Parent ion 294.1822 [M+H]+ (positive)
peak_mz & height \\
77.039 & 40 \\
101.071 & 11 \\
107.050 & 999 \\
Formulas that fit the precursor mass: C12H24FN3O4 (-0.5 ppm), C15H23N3O3 (+3.3 ppm), C13H20FN7 (-5.1 ppm), C15H23F4N (-5.9 ppm); 14 CHNOPSFCl formulas within 10 ppm
What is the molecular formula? C15H23N3O3
Determine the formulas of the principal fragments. 107.050 C7H7O+, 77.039 C6H5+
Total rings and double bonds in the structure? 6
SMILES: CC(C)Oc1ccc(CNC(=O)CN(C)CC(N)=O)cc1
Which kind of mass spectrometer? Bruker timsTOF Pro 2
Energy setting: 40 eV
CCS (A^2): 181.9
